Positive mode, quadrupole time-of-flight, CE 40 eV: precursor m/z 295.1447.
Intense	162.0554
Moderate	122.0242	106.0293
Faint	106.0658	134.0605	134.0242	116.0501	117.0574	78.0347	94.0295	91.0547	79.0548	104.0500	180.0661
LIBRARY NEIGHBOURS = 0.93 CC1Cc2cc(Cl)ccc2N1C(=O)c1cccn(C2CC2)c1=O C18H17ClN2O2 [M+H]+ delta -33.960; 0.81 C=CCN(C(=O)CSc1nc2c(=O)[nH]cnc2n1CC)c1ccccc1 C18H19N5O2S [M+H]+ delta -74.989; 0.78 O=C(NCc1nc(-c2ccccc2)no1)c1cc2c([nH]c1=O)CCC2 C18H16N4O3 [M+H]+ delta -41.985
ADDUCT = [M+H]+
FORMULA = C18H18N2O2
FRAGMENTS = 162.0554 C9H8NO2+; 134.0605 C8H8NO+; 122.0242 C6H4NO2+; 106.0658 C7H8N+; 106.0293 C6H4NO+
SMILES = CC1CN(C(=O)c2cccn(C3CC3)c2=O)c2ccccc21
NAME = 1-cyclopropyl-3-(3-methyl-2,3-dihydro-1H-indole-1-carbonyl)-1,2-dihydropyridin-2-one
